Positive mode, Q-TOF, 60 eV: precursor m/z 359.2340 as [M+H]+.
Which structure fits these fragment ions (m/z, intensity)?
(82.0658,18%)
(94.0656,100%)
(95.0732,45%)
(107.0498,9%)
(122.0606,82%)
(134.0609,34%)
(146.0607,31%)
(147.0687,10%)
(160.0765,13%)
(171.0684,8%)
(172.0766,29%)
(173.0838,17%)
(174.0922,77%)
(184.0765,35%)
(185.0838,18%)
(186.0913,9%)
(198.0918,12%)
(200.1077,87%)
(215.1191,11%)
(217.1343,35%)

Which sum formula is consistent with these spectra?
C21H30N2O3
Elucidated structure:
Cc1cccc2nc(C3CCN(C(=O)CC(O)CC(C)(C)C)CC3)oc12
